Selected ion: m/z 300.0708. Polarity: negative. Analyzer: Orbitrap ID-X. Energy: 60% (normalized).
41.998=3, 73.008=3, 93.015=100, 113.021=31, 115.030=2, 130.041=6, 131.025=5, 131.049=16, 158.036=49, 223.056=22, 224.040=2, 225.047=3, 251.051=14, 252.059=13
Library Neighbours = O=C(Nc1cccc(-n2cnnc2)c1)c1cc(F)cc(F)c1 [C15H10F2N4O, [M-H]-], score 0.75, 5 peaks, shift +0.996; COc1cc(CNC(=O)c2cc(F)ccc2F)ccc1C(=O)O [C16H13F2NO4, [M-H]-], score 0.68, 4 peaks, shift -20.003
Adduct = [M-H]-
Formula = C14H9F2N5O
Fragments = 130.041 C7H4N3-; 113.021 C6H3F2-; 93.015 C6H2F-; 73.008 C6H-
Smiles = O=C(Nc1ccc(-n2cnnn2)cc1)c1ccc(F)cc1F
